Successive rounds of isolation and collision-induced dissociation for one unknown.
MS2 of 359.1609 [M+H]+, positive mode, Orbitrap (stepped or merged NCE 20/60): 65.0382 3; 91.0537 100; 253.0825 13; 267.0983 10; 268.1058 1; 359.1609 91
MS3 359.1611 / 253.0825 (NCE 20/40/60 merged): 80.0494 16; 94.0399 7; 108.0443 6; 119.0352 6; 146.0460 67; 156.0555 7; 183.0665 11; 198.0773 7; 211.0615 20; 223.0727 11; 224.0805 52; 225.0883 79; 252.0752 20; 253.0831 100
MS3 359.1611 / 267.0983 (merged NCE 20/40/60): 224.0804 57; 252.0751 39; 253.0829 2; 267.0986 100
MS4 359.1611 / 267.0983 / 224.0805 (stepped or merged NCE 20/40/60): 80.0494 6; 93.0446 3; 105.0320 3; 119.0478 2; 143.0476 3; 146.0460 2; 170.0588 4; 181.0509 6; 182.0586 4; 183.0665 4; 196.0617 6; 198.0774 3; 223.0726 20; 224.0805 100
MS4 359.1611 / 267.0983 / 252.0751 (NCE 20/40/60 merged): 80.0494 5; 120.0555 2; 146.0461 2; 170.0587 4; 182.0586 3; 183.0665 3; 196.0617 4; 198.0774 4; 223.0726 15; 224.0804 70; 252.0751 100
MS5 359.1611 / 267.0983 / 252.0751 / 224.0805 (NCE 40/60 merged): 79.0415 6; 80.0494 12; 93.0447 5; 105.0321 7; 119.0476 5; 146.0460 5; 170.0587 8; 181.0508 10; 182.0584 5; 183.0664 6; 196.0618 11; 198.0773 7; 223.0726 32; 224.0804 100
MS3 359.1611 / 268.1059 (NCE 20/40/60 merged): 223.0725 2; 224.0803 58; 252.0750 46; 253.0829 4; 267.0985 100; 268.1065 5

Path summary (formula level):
C20H19N6O+, minus C8H10 gives C12H9N6O+
C20H19N6O+, minus C7H8 gives C13H11N6O+, minus C2H3O gives C11H8N6+
C20H19N6O+, minus C7H8 gives C13H11N6O+, minus CH3 gives C12H8N6O+, minus CO gives C11H8N6+
C20H19N6O+, minus C7H7 gives C13H12N6O+
Top-ranked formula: C20H18N6O. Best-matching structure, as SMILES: c1(Nc2ccc(OC)cc2)nc(NCc2ccccc2)c2nccnc2n1.
